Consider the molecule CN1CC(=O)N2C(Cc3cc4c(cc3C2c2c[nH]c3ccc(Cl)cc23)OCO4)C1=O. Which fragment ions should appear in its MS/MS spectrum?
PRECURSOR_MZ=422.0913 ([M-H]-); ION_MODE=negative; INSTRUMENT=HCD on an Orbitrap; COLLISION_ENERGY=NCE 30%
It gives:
422.090 538, 404.079 32, 379.084 28, 351.053 57,
334.027 80, 308.048 127, 306.032 45, 296.048 999,
294.032 87, 278.037 34, 268.053 112, 267.045 83,
266.037 65, 150.012 395, 87.056 52
